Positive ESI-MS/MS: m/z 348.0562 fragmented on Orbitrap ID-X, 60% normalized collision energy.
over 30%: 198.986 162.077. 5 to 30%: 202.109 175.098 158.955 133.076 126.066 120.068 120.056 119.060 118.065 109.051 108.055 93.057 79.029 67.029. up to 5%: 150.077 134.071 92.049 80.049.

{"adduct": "[M+H]+", "neutral_mass": "347.0494", "fragments": "198.986 C7H8BrN2+, 162.077 C7H8N5+, 158.955 C4H4BrN2+", "formula": "C13H14BrN7", "groups": "aniline nitrogen, pyrazole, pyrimidine, aryl bromide", "smiles": "Cc1cc(N2CC(Cn3cc(Br)cn3)C2)n2ncnc2n1"}
